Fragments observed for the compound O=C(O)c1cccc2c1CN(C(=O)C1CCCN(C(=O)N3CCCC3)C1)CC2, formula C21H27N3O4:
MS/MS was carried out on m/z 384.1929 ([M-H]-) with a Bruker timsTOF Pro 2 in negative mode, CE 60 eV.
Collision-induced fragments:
[mz:103.0555 ab:1.00 | mz:110.0611 ab:0.09 | mz:130.0661 ab:0.33 | mz:132.0815 ab:0.08 | mz:155.0872 ab:0.44 | mz:158.0603 ab:0.08 | mz:158.0962 ab:0.08 | mz:170.0970 ab:0.09 | mz:183.0692 ab:0.32 | mz:185.0845 ab:0.15 | mz:198.0925 ab:0.90 | mz:212.1077 ab:0.29]
